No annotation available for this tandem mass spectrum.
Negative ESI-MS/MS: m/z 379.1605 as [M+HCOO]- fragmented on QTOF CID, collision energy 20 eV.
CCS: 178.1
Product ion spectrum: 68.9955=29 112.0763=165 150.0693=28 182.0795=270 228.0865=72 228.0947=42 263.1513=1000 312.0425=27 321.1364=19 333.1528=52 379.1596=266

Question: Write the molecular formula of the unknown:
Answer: C14H21F3N4O2
Question: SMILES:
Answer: Cn1cc(CCNC(=O)N2CCC(C(O)C(F)(F)F)CC2)cn1
